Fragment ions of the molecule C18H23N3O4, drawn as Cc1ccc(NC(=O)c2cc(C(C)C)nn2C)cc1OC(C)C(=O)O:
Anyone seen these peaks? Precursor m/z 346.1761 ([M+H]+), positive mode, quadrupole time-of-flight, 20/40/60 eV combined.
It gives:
Minor (up to 5%): 125.1081 [C7H13N2+] 83.0617 [C4H7N2+] 258.1244 [C14H16N3O2+] 109.0766 [C6H9N2+] | Moderate (5 to 30%): 274.1559 [C15H20N3O2+] 300.1716 [C17H22N3O2+] 245.1531 273.1482 123.0926 [C7H11N2+] 122.0610 [C7H8NO+] | Major (over 30%): 346.1767 [C18H24N3O4+] 151.0873 [C8H11N2O+]
Collision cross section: 176.6
